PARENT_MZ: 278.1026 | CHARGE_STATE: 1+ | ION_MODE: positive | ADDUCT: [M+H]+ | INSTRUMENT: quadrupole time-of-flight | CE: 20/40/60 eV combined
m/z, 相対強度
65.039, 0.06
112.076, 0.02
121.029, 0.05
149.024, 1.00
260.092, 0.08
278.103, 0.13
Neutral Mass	277.0950
Precursor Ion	C14H16NO5+
Fragments	260.092 C14H14NO4+; 149.024 C8H5O3+; 65.039 C5H5+
Neutral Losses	H2O (water) to 260.092
Formula	C14H15NO5
Rdbe	8
Groups	carboxylic acid; amide; benzene ring; piperidine
Smiles	O=C(O)C1CCCN(C(=O)c2cccc3c2OCO3)C1
